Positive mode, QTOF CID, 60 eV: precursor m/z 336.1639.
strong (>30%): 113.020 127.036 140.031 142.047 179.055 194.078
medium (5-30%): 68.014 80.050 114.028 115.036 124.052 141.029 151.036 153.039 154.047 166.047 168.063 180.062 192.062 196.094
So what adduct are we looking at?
[M+H]+
Elemental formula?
C16H19F2N5O
Enter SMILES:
C1(CNC(=O)c2cn(CC)nn2)CCN(c2ccc(F)c(F)c2)C1
